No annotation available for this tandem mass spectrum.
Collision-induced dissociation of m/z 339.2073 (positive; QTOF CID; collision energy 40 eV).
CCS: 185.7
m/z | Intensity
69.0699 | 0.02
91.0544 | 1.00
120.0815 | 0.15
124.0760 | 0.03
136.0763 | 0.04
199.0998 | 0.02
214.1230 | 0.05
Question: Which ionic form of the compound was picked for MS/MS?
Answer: [M+H]+
Question: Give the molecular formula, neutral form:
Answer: C21H26N2O2
Question: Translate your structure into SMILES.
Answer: COc1ccccc1NC(=O)CN(Cc1ccccc1)C(C)C1CC1
